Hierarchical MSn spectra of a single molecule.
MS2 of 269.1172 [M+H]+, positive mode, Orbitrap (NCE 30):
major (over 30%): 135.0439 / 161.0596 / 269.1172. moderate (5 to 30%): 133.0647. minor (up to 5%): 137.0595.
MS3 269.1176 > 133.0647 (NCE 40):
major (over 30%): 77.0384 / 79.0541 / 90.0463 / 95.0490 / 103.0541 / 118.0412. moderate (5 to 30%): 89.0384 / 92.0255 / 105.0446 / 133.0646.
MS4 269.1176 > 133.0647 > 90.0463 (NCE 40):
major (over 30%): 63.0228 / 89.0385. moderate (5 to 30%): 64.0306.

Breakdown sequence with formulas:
C17H17O3+ -(C8H8O2)-> C9H9O+ -(C2H3O)-> C7H6+
Assigned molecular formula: C17H16O3. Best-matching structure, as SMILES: COc1ccc(C=CC(=O)c2ccc(OC)cc2)cc1. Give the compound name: 4,4'-Dimethoxychalcone.
